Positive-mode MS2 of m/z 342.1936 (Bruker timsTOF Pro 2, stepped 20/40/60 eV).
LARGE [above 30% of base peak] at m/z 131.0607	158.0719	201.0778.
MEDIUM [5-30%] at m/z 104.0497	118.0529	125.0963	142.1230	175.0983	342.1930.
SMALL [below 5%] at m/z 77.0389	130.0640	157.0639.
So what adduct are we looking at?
[M+H]+
Assigned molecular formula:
C18H23N5O2
Main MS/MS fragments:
201.0778 C10H9N4O+, 175.0983 C9H11N4+, 158.0719 C9H8N3+
Please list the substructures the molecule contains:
urea; pyridine; pyrazole
Q: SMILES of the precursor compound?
CC1(C)C(NC(=O)NCc2cccnc2-n2cccn2)C2CCOC21
